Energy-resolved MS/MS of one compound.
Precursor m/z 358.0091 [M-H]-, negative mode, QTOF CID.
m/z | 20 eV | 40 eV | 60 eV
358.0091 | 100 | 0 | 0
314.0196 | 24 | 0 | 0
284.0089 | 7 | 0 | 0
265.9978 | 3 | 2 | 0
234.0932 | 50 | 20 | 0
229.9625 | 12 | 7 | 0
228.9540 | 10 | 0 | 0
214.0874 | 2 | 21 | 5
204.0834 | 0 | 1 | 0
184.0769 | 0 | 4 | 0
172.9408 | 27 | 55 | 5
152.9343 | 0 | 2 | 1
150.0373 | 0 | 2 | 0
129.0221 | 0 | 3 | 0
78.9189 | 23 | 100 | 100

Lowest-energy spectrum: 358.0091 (C14H14BrFNO4-) on top. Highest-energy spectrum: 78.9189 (Br-) on top.
Give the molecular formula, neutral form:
C14H15BrFNO4
Molecular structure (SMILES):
O=C(O)CN(C(=O)c1ccc(Br)c(F)c1)C1CCOCC1
